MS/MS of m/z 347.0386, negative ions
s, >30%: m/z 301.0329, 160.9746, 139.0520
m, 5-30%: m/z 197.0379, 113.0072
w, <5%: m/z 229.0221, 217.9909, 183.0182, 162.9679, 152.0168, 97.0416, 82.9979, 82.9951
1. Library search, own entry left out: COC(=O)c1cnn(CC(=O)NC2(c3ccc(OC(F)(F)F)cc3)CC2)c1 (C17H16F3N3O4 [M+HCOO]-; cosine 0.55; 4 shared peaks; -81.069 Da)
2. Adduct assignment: [M+HCOO]-
3. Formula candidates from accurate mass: C11H14N2O4S2 (+3.0 ppm), C13H13Cl2FN2O (+5.0 ppm), C11H9ClF2N4O2 (+7.2 ppm), C15H10O7 (-7.5 ppm), C11H7ClN8O (-9.1 ppm); 68 CHNOPSFCl formulas within 10 ppm
4. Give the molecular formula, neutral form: C11H14N2O4S2
5. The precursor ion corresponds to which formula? C12H15N2O6S2-
6. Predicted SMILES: CC1C(=O)NCCN1C(=O)c1cc(S(C)(=O)=O)cs1
7. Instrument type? Bruker timsTOF Pro 2
8. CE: 20/40/60 eV combined
9. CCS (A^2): 174.6
